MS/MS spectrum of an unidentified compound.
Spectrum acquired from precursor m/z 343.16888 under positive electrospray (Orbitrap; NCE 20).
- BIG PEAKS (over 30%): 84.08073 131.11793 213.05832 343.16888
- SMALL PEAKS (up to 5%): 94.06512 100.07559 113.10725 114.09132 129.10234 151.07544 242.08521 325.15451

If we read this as [M+H]+, the neutral should be 343.16888 - 1.0073 = 342.1616 Da.
Accurate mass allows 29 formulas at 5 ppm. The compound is C16H26N2O4S (+0.8 ppm, 5 rings plus double bonds).
Assigned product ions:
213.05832 C10H13O3S+, loss of C6H14N2O
131.11793 C6H15N2O+, loss of C10H12O3S
129.10234 C6H13N2O+, loss of C10H14O3S
114.09132 C6H12NO+, loss of C10H15NO3S
84.08073 C5H10N+, loss of C11H17NO4S
Verdict: COc1cc(C(C)NCC2(O)CCN(C)C2)ccc1S(C)(=O)=O (formula C16H26N2O4S).
